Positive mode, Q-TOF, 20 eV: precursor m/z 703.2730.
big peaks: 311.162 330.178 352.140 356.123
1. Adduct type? [2M+H]+
2. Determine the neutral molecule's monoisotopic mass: 351.1331
3. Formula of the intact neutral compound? C18H17N5O3
4. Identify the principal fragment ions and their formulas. 352.140 C18H18N5O3+
